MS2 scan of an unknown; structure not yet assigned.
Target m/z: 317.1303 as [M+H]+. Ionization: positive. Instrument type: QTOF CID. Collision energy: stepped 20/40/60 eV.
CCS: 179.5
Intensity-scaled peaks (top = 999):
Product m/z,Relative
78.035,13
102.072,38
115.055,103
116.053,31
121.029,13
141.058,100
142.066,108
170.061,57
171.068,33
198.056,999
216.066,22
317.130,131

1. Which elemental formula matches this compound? C17H17FN2O3
2. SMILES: O=C(c1ccc(Oc2cccnc2)cc1)N1CC(F)CC1CO
